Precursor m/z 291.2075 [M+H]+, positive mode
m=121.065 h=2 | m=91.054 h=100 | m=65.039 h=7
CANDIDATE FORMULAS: C10H26N8S (+0.4 ppm), C17H26N2O2 (+2.7 ppm), C12H27ClN6 (+5.7 ppm), C10H23FN8O (+8.1 ppm), C14H30N2O2S (-8.9 ppm); 9 CHNOPSFCl formulas within 10 ppm
FORMULA: C17H26N2O2
PRECURSOR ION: C17H27N2O2+
FRAGMENTS: 91.054 C7H7+, 65.039 C5H5+
SMILES: COc1ccccc1CN(C)C1CCN(C(C)(C)C)C1=O
NAME: 1-tert-butyl-3-{[(2-methoxyphenyl)methyl](methyl)amino}pyrrolidin-2-one
INSTRUMENT: Bruker timsTOF Pro 2
COLLISION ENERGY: 60 eV
CCS: 169.6
